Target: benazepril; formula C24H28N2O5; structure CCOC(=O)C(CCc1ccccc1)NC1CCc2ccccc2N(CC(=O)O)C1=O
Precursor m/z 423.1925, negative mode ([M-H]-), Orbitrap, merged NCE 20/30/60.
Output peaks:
**+++ (above 30% of base peak)** 174.0922 [C11H12NO-] 423.1911 [C24H27N2O5-]
**++ (5-30%)** 91.0549 [C7H7-] 116.0502 [C8H6N-] 130.0658 [C9H8N-] 144.0815 [C10H10N-] 172.0765 [C11H10NO-] 218.0819 [C12H12NO3-] 231.0770 [C12H11N2O3-] 333.1604 [C21H21N2O2-]
**+ (below 5%)** 144.0449 [C9H6NO-] 145.0655 [C10H9O-] 146.0608 [C9H8NO-] 160.0764 [C10H10NO-] 187.0873 [C11H11N2O-] 229.0979 [C13H13N2O2-] 305.1655 [C20H21N2O-] 315.1496 [C21H19N2O-] 349.1542 [C21H21N2O3-]
